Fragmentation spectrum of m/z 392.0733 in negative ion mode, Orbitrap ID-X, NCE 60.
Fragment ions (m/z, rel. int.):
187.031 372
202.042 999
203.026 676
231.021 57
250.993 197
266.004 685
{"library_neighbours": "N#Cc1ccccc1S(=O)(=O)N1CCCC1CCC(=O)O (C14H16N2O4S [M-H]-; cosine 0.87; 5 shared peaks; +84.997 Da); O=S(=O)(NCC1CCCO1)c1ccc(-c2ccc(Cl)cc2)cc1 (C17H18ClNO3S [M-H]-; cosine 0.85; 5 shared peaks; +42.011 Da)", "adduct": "[M-H]-", "candidate_formulas": "C13H23F3NO3PS2 (-0.8 ppm), C19H20ClNO4S (+1.1 ppm), C10H24N3O7PS2 (+3.2 ppm), C14H21Cl2N5O2S (+3.2 ppm), C20H12F5NO2 (+4.5 ppm); 87 CHNOPSFCl formulas within 5 ppm", "formula": "C19H20ClNO4S", "fragments": "266.004 C12H9ClNO2S-; 250.993 C12H8ClO2S-", "rdbe": "10", "groups": "carboxylic acid, sulfonamide, benzene ring, aryl chloride", "smiles": "c1cc(Cl)ccc1-c1ccc(S(=O)(=O)NC2(C(=O)O)CCCCC2)cc1"}
